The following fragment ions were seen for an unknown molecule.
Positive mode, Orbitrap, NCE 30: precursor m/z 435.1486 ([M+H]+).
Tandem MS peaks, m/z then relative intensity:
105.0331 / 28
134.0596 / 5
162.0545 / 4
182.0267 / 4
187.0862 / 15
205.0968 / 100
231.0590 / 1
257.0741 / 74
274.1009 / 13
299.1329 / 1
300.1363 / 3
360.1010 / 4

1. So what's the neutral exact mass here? 434.1413
2. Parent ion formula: C23H23N4O3S+
3. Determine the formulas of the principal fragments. 257.0741 C14H13N2OS+; 205.0968 C11H13N2O2+; 105.0331 C7H5O+
4. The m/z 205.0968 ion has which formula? C11H13N2O2+
5. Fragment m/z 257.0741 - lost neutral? C9H10N2O2
6. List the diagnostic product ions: 105.0331 = benzoyl
7. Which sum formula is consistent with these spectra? C23H22N4O3S
8. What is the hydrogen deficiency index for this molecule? 15
9. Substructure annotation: amide, thioether, benzene ring, pyridine
10. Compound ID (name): N-PHENYL-6-({2-[2-(PHENYLFORMAMIDO)ACETAMIDO]ETHYL}SULFANYL)PYRIDINE-3-CARBOXAMIDE
11. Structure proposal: O=C(CNC(=O)c1ccccc1)NCCSc1ccc(C(=O)Nc2ccccc2)cn1
